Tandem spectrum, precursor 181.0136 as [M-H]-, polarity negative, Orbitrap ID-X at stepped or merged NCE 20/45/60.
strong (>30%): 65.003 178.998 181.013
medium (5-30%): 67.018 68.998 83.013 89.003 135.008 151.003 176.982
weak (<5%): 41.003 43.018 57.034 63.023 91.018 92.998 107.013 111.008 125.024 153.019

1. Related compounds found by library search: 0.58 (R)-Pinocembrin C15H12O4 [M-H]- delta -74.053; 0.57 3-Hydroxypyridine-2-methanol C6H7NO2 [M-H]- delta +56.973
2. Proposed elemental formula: C8H6O5
3. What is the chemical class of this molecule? Benzenoids / Phenols
4. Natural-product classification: Polyketides; Phloroglucinols; Acyl phloroglucinols
5. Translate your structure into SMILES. O=Cc1c(O)cc(O)c(C=O)c1O
6. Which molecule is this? 2,4,6-Trihydroxyisophthalaldehyde
7. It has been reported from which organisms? Eucalyptus globulus, Bruguiera sexangula, Bruguiera exaristata
